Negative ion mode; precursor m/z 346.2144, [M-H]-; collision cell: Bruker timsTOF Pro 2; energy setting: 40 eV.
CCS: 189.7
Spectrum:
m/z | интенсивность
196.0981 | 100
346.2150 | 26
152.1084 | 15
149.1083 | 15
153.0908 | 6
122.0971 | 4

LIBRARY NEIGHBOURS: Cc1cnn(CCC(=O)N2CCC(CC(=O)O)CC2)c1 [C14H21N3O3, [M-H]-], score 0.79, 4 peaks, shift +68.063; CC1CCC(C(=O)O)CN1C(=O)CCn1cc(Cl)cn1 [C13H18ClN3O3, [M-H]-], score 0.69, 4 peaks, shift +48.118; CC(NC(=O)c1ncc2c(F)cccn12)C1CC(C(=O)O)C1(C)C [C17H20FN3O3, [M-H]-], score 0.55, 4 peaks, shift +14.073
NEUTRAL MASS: 347.2209
FORMULA: C19H29N3O3
SMILES: Cn1nc(C2CCCC2)cc1C(=O)NCC1CCC(CC(=O)O)CC1
NAME: 2-(4-{[(3-cyclopentyl-1-methyl-1H-pyrazol-5-yl)formamido]methyl}cyclohexyl)acetic acid
